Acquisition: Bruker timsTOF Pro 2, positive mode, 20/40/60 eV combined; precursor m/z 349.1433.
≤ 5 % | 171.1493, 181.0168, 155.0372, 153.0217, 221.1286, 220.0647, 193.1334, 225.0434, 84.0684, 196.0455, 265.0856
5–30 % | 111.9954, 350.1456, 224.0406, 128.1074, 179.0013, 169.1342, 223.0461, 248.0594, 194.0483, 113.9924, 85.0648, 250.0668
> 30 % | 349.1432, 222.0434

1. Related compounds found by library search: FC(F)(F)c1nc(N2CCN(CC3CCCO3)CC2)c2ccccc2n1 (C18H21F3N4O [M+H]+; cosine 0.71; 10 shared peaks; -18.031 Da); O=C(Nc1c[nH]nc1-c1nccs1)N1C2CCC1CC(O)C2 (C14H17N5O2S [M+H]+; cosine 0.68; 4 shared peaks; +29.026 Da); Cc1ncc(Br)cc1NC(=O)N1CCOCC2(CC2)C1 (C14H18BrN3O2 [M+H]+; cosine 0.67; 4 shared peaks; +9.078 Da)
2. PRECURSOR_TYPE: [M+H]+
3. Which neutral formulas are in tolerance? C17H21ClN4O2 (+2.1 ppm), C19H21FO5 (-3.7 ppm), C23H16N4 (-4.2 ppm); 83 CHNOPSFCl formulas within 10 ppm
4. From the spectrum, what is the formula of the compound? C17H21ClN4O2
5. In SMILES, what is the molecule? O=c1cc(N2CCN(CC3CCCO3)CC2)nc2ccc(Cl)cn12
